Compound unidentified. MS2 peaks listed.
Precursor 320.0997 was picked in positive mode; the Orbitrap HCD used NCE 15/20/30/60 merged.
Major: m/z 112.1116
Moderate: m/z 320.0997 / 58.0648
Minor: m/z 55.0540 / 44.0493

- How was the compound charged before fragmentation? [M+H]+
- Determine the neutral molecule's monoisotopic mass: 319.0925
- State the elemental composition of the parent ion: C14H18N5S2+
- Assigned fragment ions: 112.1116 C7H14N+; 58.0648 C3H8N+
- Note: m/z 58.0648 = C3H8N+
- what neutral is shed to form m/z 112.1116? C7H4N4S2
- Composition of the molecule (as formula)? C14H17N5S2
- Functional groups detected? tertiary amine; thiophene
- Inferred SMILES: c1csc(-c2nn3c(CN4CCCCCC4)nnc3s2)c1
